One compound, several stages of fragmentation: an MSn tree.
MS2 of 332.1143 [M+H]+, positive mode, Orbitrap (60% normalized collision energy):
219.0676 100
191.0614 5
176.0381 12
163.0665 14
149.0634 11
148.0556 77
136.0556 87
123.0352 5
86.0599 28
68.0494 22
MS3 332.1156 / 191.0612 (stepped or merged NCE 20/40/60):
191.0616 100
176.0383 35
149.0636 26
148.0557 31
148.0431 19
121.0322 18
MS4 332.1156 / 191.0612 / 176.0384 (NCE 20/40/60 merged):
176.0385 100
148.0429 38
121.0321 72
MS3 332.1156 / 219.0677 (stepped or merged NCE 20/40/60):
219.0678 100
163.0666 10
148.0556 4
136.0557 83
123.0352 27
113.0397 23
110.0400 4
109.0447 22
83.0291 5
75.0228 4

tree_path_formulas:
C15H15FN5O3+, minus C5H7NO2 gives C10H8FN4O+
FORMULA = C15H14FN5O3
SMILES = Cc1c(N2C(=O)C3CC(O)CN3C2=O)nnn1-c1ccc(F)cc1
